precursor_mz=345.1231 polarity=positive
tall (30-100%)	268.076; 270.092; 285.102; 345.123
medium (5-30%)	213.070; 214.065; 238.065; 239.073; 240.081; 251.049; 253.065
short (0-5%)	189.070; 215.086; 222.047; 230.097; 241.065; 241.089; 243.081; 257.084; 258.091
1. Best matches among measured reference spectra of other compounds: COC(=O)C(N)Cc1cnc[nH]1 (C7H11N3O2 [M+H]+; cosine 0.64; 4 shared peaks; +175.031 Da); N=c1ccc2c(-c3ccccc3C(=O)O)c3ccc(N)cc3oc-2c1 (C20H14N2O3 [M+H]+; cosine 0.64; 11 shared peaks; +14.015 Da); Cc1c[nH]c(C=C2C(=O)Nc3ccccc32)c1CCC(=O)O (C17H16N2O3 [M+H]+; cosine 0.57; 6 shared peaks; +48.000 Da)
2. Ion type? [M+H]+
3. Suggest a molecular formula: C21H16N2O3
4. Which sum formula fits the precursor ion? C21H17N2O3+
5. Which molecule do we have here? Rhodamine 123 free base
6. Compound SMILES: COC(=O)c1ccccc1-c1c2ccc(=N)cc-2oc2cc(N)ccc12
7. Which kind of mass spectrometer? Orbitrap ID-X, MSn scans merged into one pseudo-MS2
8. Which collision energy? merged NCE 20/40/60/75
